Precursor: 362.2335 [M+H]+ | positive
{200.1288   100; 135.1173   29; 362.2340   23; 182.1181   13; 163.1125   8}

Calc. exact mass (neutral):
361.2253
Formula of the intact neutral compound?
C21H31NO4
Fragment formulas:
200.1288 C10H18NO3+, 182.1181 C10H16NO2+, 163.1125 C11H15O+, 135.1173 C10H15+
Predicted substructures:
ester, amide, methoxy, piperidine
Resolved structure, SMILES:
C1C2CC3CC(C2)C(C(=O)N2C(C)CCC4OC(C(=O)OC)CC42)C1C3
MS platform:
Bruker timsTOF Pro 2
Energy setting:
20 eV
CCS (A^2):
180.8
